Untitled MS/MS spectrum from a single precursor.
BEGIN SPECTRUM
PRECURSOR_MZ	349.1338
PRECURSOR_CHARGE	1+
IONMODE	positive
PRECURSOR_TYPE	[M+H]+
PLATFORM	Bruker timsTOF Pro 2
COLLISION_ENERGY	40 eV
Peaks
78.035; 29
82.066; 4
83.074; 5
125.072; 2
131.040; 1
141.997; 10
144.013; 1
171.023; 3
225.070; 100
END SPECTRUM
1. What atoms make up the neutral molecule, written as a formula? C16H20N4O3S
2. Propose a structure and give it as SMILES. O=S(=O)(c1cccnc1)N1CCCCC1c1nnc(C2CCC2)o1
3. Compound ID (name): 3-{[2-(5-cyclobutyl-1,3,4-oxadiazol-2-yl)piperidin-1-yl]sulfonyl}pyridine
